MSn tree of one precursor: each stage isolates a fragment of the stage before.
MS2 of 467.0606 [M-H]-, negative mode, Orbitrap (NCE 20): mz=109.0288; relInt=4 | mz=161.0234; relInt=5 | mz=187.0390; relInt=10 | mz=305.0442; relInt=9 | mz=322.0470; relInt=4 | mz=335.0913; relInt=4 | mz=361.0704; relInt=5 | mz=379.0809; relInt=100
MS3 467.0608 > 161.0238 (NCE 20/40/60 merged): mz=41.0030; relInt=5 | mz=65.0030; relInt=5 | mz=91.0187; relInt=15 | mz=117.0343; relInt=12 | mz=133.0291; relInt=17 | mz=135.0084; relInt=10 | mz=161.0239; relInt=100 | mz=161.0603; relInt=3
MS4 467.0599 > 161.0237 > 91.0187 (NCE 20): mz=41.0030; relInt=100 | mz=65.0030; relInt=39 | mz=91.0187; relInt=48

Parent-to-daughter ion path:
C23H15O11- -(C14H10O8)-> C9H5O3-
Based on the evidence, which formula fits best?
C23H16O11
Translate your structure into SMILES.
O=C(O)c1cc(=O)c2c(OCC(O)COc3cccc4oc(C(=O)O)cc(=O)c34)cccc2o1
Name:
cromolyn
